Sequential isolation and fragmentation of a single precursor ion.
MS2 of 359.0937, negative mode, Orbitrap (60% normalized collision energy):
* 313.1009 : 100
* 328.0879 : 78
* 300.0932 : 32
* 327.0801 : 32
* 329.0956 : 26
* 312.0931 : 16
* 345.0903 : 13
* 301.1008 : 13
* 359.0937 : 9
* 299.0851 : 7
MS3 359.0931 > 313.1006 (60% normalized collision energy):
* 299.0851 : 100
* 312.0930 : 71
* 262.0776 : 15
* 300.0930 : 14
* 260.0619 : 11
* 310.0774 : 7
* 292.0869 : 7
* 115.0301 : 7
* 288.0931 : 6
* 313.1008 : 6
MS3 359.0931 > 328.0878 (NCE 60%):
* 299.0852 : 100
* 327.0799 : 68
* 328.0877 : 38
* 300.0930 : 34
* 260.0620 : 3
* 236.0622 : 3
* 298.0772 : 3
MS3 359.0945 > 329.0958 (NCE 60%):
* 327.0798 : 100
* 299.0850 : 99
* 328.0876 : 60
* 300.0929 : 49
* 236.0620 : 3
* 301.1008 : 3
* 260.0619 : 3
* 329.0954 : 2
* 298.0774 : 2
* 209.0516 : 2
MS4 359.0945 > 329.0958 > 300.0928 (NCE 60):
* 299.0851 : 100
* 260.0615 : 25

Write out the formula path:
C20H12FN4O2- -(NO2)-> C20H12FN3-
C20H12FN4O2- -(HNO)-> C20H11FN3O-
C20H12FN4O2- -(NO)-> C20H12FN3O- -(CHO)-> C19H11FN3-
{"adduct": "[M-H]-", "formula": "C20H13FN4O2", "class": "Imidazoles", "smiles": "O=[N+]([O-])c1ccc(-c2nc(-c3ccc(F)cc3)c(-c3ccncc3)[nH]2)cc1"}
